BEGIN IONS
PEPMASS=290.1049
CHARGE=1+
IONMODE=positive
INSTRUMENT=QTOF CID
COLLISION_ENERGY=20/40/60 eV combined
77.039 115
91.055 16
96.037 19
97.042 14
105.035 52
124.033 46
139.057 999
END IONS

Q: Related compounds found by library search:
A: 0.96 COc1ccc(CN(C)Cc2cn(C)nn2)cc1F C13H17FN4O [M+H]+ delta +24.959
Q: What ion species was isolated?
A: [M+H]+
Q: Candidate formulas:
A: C13H12FN5O2 (+0.4 ppm), C8H15F4N5S (-2.8 ppm), C7H18Cl2FN7 (-3.0 ppm), C14H21Cl2NO (-8.3 ppm); 35 CHNOPSFCl formulas within 10 ppm
Q: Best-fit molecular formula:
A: C13H12FN5O2
Q: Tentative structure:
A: COc1ccc(Cn2nnc3c(cnn3C)c2=O)cc1F
